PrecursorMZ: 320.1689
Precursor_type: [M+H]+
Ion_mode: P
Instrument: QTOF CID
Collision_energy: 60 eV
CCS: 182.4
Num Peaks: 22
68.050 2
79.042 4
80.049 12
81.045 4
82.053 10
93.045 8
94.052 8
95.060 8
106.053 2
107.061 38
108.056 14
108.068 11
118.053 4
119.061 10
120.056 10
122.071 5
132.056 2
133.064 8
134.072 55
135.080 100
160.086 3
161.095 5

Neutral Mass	319.1609
Precursor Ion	C16H20F2N5+
Fragments	135.080 C7H9N3+, 134.072 C7H8N3+, 108.056 C5H6N3+
Formula	C16H19F2N5
Rdbe	9
Smiles	CN1CCN(c2ncc(CNc3ccc(F)cc3F)cn2)CC1
